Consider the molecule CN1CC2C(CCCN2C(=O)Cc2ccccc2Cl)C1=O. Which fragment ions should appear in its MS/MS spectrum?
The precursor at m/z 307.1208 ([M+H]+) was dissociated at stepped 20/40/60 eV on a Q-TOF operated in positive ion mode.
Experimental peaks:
idx	mz	relative abundance %
1	84.081	3
2	89.039	7
3	90.047	2
4	96.081	4
5	99.000	4
6	124.076	4
7	125.016	100
8	126.092	6
9	138.092	6
10	155.118	81
11	307.121	45
